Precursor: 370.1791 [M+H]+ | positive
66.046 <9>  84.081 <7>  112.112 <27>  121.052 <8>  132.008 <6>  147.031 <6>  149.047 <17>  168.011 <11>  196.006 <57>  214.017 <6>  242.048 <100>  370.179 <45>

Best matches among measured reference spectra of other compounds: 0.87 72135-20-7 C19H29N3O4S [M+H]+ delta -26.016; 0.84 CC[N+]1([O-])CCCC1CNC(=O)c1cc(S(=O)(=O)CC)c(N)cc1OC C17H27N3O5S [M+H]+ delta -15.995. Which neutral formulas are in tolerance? C17H27N3O4S (-1.1 ppm), C17H33ClFNS2 (-2.4 ppm), C10H27N9O2S2 (-3.0 ppm), C12H22F3N7O3 (-4.9 ppm); 33 CHNOPSFCl formulas within 5 ppm. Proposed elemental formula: C17H27N3O4S. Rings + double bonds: 6. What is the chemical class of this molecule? Benzene and substituted derivatives / Benzoic acids and derivatives. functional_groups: amide; sulfone; methoxy; tertiary amine; aniline nitrogen; benzene ring; pyrrolidine. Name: amisulpride. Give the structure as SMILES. CCN1CCCC1CNC(=O)c1cc(S(=O)(=O)CC)c(N)cc1OC. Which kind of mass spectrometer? Orbitrap ID-X, MSn scans merged into one pseudo-MS2. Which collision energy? stepped or merged NCE 20/40/45/60.
